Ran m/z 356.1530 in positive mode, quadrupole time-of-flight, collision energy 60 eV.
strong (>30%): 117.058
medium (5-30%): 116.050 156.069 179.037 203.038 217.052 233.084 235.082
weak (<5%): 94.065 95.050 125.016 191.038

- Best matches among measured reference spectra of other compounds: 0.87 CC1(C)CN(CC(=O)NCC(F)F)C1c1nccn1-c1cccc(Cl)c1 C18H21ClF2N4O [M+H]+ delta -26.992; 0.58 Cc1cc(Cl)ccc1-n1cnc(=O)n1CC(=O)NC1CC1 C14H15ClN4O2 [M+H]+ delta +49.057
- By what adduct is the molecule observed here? [M+H]+
- So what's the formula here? C20H22ClN3O
- Write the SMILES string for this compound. CC(C)C#CC(=O)N1CC(C)(C)C1c1nccn1-c1cccc(Cl)c1
